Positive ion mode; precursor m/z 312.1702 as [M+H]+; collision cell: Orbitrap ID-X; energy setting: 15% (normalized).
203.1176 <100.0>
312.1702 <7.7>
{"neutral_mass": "311.1634", "candidate_formulas": "C10H25N5O4S (+0.6 ppm), C18H21N3O2 (-1.5 ppm), C11H18FN9O (+3.5 ppm), C13H24F3N3S (-4.4 ppm); 12 CHNOPSFCl formulas within 5 ppm", "formula": "C18H21N3O2", "fragments": "203.1176 C12H15N2O+", "smiles": "Cc1cc(OCC2CCN(C(=O)c3ccccn3)CC2)ccn1"}
